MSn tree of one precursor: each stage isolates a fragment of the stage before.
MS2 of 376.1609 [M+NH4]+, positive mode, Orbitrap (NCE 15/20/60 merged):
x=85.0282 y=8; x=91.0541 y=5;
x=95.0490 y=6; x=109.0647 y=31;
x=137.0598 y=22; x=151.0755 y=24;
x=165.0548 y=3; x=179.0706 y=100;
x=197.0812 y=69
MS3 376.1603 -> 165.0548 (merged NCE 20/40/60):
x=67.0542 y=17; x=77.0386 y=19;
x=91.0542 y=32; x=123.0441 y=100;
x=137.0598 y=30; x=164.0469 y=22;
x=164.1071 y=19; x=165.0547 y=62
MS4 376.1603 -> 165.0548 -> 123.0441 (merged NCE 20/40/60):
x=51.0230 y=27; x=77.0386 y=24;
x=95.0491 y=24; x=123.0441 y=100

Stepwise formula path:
C16H26NO9+ -(C7H17NO6)-> C9H9O3+ -(C2H2O)-> C7H7O2+
Question: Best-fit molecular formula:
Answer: C16H22O9
Question: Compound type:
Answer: Organooxygen compounds / Carbohydrates and carbohydrate conjugates
Question: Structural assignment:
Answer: C1(Oc2cccc(CCC(=O)O)c2OC)OC(CO)C(O)C(O)C1O
